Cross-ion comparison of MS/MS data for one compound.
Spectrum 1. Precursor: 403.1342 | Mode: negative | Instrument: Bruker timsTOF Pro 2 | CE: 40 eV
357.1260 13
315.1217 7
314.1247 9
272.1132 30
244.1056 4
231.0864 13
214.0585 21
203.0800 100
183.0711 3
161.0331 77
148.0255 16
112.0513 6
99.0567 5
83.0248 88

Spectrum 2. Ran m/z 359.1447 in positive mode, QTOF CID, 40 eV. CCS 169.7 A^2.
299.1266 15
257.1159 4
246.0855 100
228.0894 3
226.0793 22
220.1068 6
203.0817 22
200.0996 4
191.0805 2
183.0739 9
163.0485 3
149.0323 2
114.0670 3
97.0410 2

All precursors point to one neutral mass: 358.1360 from 403.1342 as [M+HCOO]-, 358.1374 from 359.1447 as [M+H]+.
Q: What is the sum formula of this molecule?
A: C14H17F3N6O2
Q: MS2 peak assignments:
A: from the [M+HCOO]- precursor, 357.1260 C14H16F3N6O2-, 231.0864 C9H10F3N4-, 203.0800 C9H10F3N2-, 161.0331 C6H4F3N2-, 83.0248 C3H3N2O-
Q: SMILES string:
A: Cc1nc(CNC(=O)NCC2CCc3nc(C(F)(F)F)cn3C2)no1
